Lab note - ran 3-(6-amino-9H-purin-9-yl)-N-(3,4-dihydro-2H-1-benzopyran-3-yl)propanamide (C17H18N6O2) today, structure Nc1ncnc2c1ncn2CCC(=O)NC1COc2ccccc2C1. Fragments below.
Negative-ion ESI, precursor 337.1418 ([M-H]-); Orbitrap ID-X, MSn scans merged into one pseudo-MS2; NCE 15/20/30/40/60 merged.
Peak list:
medium (5-30%) at m/z 65.0145; 92.0255; 107.0364.
large (above 30% of base peak) at m/z 134.0471 [C5H4N5-].
